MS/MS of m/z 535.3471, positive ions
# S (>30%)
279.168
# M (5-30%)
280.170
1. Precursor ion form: [2M+Na]+
2. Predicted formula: C13H24N2O3
3. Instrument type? Bruker timsTOF Pro 2
4. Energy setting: stepped 20/40/60 eV
5. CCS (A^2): 226.7
